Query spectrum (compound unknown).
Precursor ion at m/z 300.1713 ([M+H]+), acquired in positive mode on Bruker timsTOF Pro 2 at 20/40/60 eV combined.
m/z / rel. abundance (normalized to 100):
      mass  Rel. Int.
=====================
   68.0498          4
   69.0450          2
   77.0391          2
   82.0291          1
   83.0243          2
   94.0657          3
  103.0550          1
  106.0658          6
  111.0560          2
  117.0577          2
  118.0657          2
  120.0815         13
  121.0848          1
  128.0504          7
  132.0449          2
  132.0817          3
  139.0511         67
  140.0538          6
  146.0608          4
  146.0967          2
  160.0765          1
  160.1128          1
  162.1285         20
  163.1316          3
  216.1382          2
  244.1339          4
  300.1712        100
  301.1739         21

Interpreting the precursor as [M+H]+ gives M = 300.1713 - 1.0073, i.e. 299.1640 Da.
Mass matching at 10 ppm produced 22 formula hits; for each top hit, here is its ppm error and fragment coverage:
C14H22FN3O3 -1.7 ppm, 73%
C17H21N3O2 +2.2 ppm, 83%
C14H25N3O2S -9.1 ppm, 76%
In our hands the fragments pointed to C17H21N3O2: +2.2 ppm, RDBE 9.
Fragments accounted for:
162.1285 C11H16N+, loss of C6H6N2O2
139.0511 C6H7N2O2+, loss of C11H15N
128.0504 C9H6N+, loss of C8H16N2O2
120.0815 C8H10N+, loss of C9H12N2O2
106.0658 C7H8N+, loss of C10H14N2O2
Candidate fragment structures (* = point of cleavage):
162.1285 *N1CCCC(C)c2ccccc21
139.0511 *C(=O)CCc1nc(C)no1
Best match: C1CCC(C)c2ccccc2N1C(=O)CCc1nc(C)no1 [C17H21N3O2]
